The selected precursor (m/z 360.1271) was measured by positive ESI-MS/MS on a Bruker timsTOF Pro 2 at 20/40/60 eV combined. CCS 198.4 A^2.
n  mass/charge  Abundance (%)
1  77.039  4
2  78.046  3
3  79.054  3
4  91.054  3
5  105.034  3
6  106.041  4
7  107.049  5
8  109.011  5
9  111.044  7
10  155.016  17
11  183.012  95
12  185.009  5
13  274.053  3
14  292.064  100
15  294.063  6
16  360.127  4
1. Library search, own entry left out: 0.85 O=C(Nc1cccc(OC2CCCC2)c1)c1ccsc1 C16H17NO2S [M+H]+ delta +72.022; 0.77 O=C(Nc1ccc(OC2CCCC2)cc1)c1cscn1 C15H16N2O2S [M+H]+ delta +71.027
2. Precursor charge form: [M+H]+
3. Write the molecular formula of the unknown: C19H21NO4S
4. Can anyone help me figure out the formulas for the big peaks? 292.064 C14H14NO4S+; 183.012 C8H7O3S+; 155.016 C7H7O2S+
5. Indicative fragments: 105.034 = benzoyl; 77.039 = phenyl
6. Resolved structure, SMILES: CS(=O)(=O)c1cccc(C(=O)Nc2cccc(OC3CCCC3)c2)c1
